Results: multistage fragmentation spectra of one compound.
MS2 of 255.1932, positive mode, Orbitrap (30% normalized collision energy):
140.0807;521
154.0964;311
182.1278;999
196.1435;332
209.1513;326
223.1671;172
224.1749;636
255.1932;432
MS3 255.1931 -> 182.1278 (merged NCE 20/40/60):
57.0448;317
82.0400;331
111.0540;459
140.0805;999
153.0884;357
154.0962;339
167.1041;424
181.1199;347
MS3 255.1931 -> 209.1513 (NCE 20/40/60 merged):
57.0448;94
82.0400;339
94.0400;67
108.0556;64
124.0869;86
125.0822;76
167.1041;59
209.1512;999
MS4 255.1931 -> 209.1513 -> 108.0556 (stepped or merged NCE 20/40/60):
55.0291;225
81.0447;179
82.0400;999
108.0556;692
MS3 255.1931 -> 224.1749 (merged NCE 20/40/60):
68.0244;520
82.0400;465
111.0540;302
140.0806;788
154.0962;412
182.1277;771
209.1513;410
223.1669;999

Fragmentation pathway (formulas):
C11H23N6O+ -(C2H6O)-> C9H17N6+
C11H23N6O+ -(CH3O)-> C10H20N6+
1. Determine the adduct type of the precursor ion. [M+H]+
2. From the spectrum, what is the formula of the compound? C11H22N6O
3. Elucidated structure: CCCNc1nc(NCCC)nc(N(C)OC)n1
